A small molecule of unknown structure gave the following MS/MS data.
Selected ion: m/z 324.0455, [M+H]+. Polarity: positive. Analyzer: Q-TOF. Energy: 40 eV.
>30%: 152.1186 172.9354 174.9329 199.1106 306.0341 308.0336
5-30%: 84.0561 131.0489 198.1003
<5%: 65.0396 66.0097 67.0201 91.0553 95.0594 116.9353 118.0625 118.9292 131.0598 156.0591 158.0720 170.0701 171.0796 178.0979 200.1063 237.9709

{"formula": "C12H14BrN5O", "smiles": "O=C(Nc1cc(C2CCCC2)[nH]n1)c1[nH]ncc1Br"}
